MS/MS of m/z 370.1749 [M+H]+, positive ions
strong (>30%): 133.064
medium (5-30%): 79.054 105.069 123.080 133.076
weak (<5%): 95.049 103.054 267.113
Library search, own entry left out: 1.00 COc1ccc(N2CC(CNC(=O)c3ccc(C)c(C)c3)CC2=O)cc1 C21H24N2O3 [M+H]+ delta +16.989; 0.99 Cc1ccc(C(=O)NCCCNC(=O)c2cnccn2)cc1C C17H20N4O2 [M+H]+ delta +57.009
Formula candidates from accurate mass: C15H23F4N3O3 (+0.2 ppm), C12H24F5N3O4 (-2.9 ppm), C20H23N3O4 (-3.3 ppm); 35 CHNOPSFCl formulas within 5 ppm
What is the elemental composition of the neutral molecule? C20H23N3O4
Can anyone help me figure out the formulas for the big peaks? 133.076 C8H9N2+; 133.064 C9H9O+; 105.069 C8H9+
2D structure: Cc1ccc(C(=O)Nc2cc(C(=O)N3CCOCC3)cn(C)c2=O)cc1C
Instrument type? Orbitrap ID-X
Collision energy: 60% (normalized)
